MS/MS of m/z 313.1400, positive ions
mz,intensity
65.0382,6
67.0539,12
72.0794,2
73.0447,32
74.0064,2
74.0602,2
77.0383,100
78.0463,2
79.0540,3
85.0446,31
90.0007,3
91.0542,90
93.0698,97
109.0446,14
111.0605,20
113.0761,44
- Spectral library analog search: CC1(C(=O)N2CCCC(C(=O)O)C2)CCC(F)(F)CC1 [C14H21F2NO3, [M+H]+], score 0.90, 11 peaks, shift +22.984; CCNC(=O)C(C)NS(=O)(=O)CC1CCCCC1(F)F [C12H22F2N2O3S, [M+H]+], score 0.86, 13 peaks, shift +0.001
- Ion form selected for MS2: [M+H]+
- What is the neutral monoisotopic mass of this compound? 312.1319
- Which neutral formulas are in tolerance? C15H24N2OS2 (-0.9 ppm), C12H22F2N2O3S (+2.6 ppm), C15H18F6 (+4.7 ppm); 40 CHNOPSFCl formulas within 10 ppm
- Elemental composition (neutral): C12H22F2N2O3S
- Exercise: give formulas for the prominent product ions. 93.0698 C7H9+, 91.0542 C7H7+, 77.0383 C6H5+
- Unsaturation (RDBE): 2
- Predicted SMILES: CCNC(=O)C(C)NS(=O)(=O)CC1CCC(F)(F)CC1
- Instrument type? Bruker timsTOF Pro 2
- Which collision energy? 60 eV
- Collision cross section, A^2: 174.5
